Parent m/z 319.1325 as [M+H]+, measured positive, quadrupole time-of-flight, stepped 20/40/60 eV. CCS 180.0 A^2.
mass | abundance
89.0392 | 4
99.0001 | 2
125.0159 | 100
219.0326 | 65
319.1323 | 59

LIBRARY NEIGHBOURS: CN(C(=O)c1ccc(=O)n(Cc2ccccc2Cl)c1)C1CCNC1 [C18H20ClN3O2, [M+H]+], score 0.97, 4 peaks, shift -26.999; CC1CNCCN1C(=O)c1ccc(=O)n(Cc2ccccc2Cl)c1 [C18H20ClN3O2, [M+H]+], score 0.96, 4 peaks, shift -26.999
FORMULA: C16H19ClN4O
PRECURSOR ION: C16H20ClN4O+
DIAGNOSTIC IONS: 125.0159 = chlorobenzyl
RDBE: 9
SMILES: CN(C(=O)c1cnn(Cc2ccccc2Cl)c1)C1CCNC1
